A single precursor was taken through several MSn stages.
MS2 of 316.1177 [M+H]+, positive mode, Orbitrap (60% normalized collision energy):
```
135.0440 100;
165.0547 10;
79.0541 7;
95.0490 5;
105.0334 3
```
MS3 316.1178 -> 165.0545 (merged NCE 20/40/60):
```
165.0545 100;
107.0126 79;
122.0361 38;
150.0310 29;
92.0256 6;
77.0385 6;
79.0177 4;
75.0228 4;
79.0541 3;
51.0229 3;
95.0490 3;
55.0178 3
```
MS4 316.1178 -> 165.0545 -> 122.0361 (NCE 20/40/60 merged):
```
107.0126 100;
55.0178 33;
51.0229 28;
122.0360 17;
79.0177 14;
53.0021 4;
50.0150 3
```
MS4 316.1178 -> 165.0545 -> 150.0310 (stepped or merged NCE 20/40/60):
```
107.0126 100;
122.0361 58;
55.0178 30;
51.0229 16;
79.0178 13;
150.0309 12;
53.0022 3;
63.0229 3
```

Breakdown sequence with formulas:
C17H18NO5+ -(C8H9NO2)-> C9H9O3+ -(C2H3O)-> C7H6O2+
C17H18NO5+ -(C8H9NO2)-> C9H9O3+ -(CH3)-> C8H6O3+
Q: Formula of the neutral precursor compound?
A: C17H17NO5
Q: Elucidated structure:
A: COc1cccc(OC)c1C(=O)NCc1ccc2c(c1)OCO2
